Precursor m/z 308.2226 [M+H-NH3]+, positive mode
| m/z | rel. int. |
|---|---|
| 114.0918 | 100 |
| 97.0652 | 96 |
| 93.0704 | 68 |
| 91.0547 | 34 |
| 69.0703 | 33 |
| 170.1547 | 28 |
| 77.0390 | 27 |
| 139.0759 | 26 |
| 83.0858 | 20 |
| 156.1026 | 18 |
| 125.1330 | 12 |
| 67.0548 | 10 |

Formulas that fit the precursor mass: C11H32N8OS (-0.3 ppm), C18H32N2O3 (+1.8 ppm), C13H33ClN6O (+4.4 ppm), C18H32F4 (-6.6 ppm), C13H30F2N6O (-9.4 ppm); 12 CHNOPSFCl formulas within 10 ppm. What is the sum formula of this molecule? C18H32N2O3. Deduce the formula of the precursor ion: C18H30NO3+. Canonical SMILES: C(CC(N)=O)(NC(=O)CC1CCCC(C)(C)C1)C1CCOCC1. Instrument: Bruker timsTOF Pro 2. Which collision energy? 40 eV. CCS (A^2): 176.0.
